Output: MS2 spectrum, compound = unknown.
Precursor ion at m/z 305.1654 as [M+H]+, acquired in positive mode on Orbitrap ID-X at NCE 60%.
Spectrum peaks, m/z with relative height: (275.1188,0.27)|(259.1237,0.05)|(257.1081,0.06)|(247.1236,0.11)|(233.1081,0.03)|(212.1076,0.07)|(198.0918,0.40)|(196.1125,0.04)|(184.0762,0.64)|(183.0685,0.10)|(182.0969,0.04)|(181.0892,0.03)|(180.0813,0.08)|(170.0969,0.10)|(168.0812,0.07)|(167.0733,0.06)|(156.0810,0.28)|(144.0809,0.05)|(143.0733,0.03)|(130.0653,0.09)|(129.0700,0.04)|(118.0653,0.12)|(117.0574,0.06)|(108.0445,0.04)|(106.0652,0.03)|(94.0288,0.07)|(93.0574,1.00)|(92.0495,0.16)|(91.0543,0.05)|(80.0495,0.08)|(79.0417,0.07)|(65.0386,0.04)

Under [M+H]+, neutral M equals 305.1654 - 1.0073 = 304.1581 Da.
A 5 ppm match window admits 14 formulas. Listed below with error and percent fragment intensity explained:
C7H19F3N8O2 -0.6 ppm, 76%
C20H20N2O +1.8 ppm, 99%
C17H21FN2O2 -1.9 ppm, 92%
C10H18F2N8O +3.2 ppm, 96%
C20H20N2O is favoured by the fragmentation data (+1.8 ppm; RDBE 12).
Assigned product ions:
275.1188 C18H15N2O+, loss of C2H6
198.0918 C13H12NO+, loss of C7H9N
184.0762 C12H10NO+, loss of C8H11N
156.0810 C11H10N+, loss of C9H11NO
118.0653 C8H8N+, loss of C12H13NO
The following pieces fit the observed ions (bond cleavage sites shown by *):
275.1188 *C1CC(=Cc2cccnc2)C(=O)C(=Cc2cccnc2)C1
Which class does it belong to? Organoheterocyclic compounds > Pyridines and derivatives
ID: CCC1CC(=Cc2cccnc2)C(=O)C(=Cc2cccnc2)C1  FORMULA: C20H20N2O
No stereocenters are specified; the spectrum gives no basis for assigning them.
